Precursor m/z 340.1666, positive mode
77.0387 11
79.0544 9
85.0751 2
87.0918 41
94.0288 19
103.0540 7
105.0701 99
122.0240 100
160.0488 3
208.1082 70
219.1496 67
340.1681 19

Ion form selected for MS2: [M+H]+. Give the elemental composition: C19H21N3O3. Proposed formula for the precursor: C19H22N3O3+. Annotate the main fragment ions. 219.1496 C13H19N2O+; 208.1082 C10H14N3O2+; 122.0240 C6H4NO2+; 105.0701 C8H9+; 94.0288 C5H4NO+; 87.0918 C4H11N2+; 79.0544 C6H7+; 77.0387 C6H5+. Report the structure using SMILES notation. Cc1cccc(CC(=O)N2CCN(C(=O)c3ccc(=O)[nH]c3)CC2)c1. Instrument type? Bruker timsTOF Pro 2. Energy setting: 20/40/60 eV combined. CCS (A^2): 185.2.
